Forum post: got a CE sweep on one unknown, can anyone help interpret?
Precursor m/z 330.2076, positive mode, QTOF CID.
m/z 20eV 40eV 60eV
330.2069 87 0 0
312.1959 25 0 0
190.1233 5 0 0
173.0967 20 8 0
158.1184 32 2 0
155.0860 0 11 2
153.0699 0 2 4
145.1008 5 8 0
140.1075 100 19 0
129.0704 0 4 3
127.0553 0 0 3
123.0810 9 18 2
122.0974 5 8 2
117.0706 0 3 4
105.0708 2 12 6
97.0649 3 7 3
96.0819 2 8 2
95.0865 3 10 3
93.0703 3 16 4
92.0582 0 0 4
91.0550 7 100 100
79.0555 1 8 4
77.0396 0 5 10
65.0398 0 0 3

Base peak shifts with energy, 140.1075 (C8H14NO+) first, then 91.0550 (C7H7+) at the top of the ramp.
adduct	[M+H]+
fragments	312.1959 C20H26NO2+, 173.0967 C12H13O+, 158.1184 C8H16NO2+, 155.0860 C12H11+, 140.1075 C8H14NO+, 123.0810 C8H11O+, 105.0708 C8H9+, 95.0865 C7H11+
formula	C20H27NO3
smiles	O=C(CC1CC(c2ccccc2)C1)NC1CC(O)C12CCOCC2
